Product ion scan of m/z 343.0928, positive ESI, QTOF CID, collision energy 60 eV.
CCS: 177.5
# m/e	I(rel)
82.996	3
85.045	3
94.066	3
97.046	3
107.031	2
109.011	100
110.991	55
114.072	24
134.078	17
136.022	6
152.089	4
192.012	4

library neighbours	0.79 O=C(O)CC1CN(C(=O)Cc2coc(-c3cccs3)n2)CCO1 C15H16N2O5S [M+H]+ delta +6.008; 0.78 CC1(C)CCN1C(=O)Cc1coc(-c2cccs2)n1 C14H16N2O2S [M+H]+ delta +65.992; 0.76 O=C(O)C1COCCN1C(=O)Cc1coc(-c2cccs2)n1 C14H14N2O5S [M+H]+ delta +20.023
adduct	[M+H]+
neutral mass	342.0850
candidate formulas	C9H16ClFN6O5 (+0.1 ppm), C15H16F2N2O3S (+1.6 ppm), C12H21Cl2FN4S (+2.1 ppm), C12H20FO8P (-7.2 ppm); 106 CHNOPSFCl formulas within 10 ppm
formula	C15H16F2N2O3S
groups	amide, alcohol, piperidine, thiophene
smiles	c1ccc(-c2nc(CC(=O)N3CCC(O)(C(F)F)CC3)co2)s1
